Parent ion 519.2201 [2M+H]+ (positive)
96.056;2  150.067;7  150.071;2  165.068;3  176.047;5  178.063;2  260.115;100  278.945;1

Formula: C12H13N5O2
Fragments: 260.115 C12H14N5O2+, 176.047 C8H6N3O2+, 150.067 C7H8N3O+
Groups: lactam, pyrazole
Smiles: O=C1CC(c2nc(C3CC3)no2)CN1c1cn[nH]c1
Instrument: Bruker timsTOF Pro 2
Collision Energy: 40 eV
Ccs: 226.0
